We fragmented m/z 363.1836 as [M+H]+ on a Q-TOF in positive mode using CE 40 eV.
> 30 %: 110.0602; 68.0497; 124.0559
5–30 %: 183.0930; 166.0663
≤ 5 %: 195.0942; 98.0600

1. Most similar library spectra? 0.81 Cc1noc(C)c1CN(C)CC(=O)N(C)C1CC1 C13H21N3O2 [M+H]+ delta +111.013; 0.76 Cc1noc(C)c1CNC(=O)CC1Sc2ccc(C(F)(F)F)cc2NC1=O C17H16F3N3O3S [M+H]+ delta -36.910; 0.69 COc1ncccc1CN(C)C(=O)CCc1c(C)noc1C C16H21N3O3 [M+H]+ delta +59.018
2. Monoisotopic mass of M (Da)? 362.1754
3. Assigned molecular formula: C18H23FN4O3
4. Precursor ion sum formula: C18H24FN4O3+
5. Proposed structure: c1(F)ccc(N(CCC(N)=O)C(=O)CN(C)Cc2c(C)noc2C)cc1
